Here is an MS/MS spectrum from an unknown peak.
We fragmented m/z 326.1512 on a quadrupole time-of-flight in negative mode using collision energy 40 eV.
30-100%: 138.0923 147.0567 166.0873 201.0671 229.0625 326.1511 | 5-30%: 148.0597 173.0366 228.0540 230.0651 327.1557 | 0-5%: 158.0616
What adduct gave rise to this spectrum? [M-H]-. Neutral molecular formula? C18H21N3O3. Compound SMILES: O=C1NCc2ccc(NC(=O)C3CC(=O)N(C4CCCC4)C3)cc21.
